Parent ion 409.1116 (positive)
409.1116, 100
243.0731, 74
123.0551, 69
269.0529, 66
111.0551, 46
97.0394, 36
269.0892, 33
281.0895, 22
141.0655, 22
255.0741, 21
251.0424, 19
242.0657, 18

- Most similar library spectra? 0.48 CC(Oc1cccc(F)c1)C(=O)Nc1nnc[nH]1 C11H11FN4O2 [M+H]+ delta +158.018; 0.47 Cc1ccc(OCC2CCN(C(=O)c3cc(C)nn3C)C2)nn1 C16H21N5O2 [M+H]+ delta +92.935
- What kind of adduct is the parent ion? [M+H]+
- Formula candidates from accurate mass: C18H15F3N4O4 (-0.5 ppm), C11H27Cl2N6O2PS (+3.0 ppm), C22H21N2O2PS (-4.4 ppm); 112 CHNOPSFCl formulas within 5 ppm
- Elemental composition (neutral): C18H15F3N4O4
- Peak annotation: 269.0892 C13H12F3N2O+; 269.0529 C12H8F3N2O2+; 123.0551 C6H7N2O+; 111.0551 C5H7N2O+; 97.0394 C4H5N2O+
- Assigned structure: O=C1C=CN(c2c(F)cc(N3CC(CNc4ccon4)OC3=O)c(F)c2F)CC1
- Identified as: Contezolid
- Instrument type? Orbitrap ID-X, MSn scans merged into one pseudo-MS2
- Energy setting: NCE 20/40/45/60 merged
